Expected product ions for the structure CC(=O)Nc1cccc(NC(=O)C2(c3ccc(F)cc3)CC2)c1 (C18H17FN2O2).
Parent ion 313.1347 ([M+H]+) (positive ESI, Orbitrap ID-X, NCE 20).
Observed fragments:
135.0602 12
175.0864 38
177.0657 4
217.0971 14
271.1240 13
285.1394 5
295.1240 11
313.1342 100
